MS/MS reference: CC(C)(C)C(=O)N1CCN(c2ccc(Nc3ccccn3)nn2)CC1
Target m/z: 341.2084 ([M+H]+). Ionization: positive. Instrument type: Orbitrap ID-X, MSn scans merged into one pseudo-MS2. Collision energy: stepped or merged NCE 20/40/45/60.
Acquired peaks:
44.050	41
56.049	25
57.070	390
70.065	30
78.034	42
83.060	26
96.044	84
156.056	39
171.066	172
173.082	28
214.109	121
255.135	63
257.151	657
341.208	999
